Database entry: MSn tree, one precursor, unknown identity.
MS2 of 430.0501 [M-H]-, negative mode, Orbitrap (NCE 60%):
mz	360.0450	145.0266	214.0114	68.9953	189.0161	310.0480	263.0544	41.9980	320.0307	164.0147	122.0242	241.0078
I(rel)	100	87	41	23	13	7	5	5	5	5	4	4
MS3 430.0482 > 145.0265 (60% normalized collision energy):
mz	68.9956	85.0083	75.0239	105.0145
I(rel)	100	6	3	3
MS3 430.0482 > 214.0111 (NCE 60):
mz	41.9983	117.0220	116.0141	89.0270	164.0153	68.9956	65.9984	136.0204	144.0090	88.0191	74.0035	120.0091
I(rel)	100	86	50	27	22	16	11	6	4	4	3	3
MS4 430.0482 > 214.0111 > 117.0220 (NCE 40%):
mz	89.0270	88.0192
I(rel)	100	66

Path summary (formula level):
C17H9F9NO2- -(C10H5F6NO2)-> C7H4F3-
Q: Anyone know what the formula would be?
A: C17H10F9NO2
Q: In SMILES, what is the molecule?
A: O=C(Nc1ccc(C(O)(C(F)(F)F)C(F)(F)F)cc1)c1ccc(C(F)(F)F)cc1
